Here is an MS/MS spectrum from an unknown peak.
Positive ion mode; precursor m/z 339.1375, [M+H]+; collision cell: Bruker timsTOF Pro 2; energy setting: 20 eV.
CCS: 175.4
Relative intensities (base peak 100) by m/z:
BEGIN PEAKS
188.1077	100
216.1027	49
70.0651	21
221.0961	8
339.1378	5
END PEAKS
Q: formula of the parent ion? C16H23N2O4S+. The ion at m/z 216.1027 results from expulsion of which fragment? C3H9NO2S. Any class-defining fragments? 70.0651 = pyrrolinium (proline/pyrrolidine immonium). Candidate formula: C16H22N2O4S. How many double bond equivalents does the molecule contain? 7. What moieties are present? amide; sulfone; benzene ring; pyrrolidine. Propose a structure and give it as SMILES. C(=O)(Cc1ccccc1)N1CCCC1C(=O)NCCS(C)(=O)=O.
